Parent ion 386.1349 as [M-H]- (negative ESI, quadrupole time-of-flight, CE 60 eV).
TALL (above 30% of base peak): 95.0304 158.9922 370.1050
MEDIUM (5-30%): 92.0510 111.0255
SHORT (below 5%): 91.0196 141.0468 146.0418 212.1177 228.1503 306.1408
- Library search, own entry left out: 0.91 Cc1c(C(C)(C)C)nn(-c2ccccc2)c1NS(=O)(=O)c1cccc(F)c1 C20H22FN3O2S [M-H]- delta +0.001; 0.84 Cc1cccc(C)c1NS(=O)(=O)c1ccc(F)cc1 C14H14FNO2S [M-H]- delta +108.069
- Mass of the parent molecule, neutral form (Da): 387.1417
- Molecular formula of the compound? C20H22FN3O2S
- How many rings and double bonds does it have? 11
- Can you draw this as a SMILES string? n1c(C(C)(C)C)c(C)c(NS(=O)(=O)c2ccc(F)cc2)n1-c1ccccc1
